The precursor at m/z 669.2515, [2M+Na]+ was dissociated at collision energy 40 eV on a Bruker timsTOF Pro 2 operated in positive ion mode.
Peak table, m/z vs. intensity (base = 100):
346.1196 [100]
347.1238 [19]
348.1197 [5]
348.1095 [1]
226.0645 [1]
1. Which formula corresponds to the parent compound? C15H21N3O3S
2. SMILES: CC(C)Cn1cnc(S(=O)(=O)NC(CO)c2ccccc2)c1
